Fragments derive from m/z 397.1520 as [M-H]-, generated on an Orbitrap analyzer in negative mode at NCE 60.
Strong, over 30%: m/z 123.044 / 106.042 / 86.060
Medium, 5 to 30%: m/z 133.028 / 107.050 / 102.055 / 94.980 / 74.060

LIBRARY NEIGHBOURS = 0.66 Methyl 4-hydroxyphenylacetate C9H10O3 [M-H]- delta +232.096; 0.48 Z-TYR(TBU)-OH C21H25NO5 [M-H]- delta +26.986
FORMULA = C20H22N4O5
FRAGMENTS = 107.050 C7H7O-, 74.060 C3H8NO-
CLASS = Phenylpropanoids and polyketides > Depsides and depsidones
GROUPS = ester; amide; guanidine; benzene ring
SMILES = c1cc(CC(=O)OCC(=O)N(C)C)ccc1OC(=O)c1ccc(N=C(N)N)cc1
NAME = Camostat Mesilate
